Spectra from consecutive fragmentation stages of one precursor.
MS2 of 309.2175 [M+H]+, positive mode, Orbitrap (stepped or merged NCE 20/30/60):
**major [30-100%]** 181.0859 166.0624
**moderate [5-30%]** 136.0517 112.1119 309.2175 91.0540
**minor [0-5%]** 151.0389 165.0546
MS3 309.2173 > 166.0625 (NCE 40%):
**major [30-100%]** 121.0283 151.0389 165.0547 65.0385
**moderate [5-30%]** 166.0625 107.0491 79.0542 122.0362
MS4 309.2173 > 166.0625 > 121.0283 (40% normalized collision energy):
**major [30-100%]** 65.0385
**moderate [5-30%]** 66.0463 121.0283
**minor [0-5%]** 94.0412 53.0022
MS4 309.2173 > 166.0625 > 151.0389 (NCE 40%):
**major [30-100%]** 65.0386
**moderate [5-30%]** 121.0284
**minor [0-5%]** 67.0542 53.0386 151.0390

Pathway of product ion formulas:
C17H29N2O3+ -(C8H19N2)-> C9H10O3+ -(C2H5O)-> C7H5O2+
C17H29N2O3+ -(C8H19N2)-> C9H10O3+ -(CH3)-> C8H7O3+
{"formula": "C17H28N2O3", "smiles": "CCN1CCCC1CNCc1ccc(OC)c(OC)c1OC"}
